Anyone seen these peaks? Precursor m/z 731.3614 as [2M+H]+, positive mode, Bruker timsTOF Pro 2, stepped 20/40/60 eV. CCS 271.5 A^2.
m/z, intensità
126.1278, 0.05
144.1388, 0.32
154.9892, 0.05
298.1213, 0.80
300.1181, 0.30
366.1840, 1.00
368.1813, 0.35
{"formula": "C20H28ClNO3", "fragments": "366.1840 C20H29ClNO3+; 298.1213 C15H21ClNO3+; 154.9892 C7H4ClO2+; 144.1388 C8H18NO+; 126.1278 C8H16N+", "smiles": "CCCC1(CO)CCN(C(=O)c2cc(Cl)ccc2OC2CCCC2)C1"}
